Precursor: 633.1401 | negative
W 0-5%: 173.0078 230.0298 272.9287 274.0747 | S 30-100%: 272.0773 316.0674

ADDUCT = [2M-H]-
FORMULA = C13H16FNO5S
RDBE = 6
NAME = 2-[4-(3-fluoro-4-methylbenzenesulfonyl)morpholin-3-yl]acetic acid
SMILES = Cc1ccc(S(=O)(=O)N2CCOCC2CC(=O)O)cc1F
INSTRUMENT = Bruker timsTOF Pro 2
COLLISION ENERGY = 20/40/60 eV combined
CCS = 227.1
